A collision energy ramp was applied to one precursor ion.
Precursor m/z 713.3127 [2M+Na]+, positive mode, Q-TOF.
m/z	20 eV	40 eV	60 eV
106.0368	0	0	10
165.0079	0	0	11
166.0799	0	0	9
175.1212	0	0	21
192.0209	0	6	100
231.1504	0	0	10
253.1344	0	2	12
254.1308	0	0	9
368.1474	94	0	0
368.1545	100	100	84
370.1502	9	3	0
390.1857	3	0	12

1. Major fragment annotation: 192.0209 C6H7N3NaOS+
2. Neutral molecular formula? C17H23N5OS
3. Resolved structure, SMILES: CC(Sc1nncn1C)C(=O)Nc1ccccc1N1CCCCC1
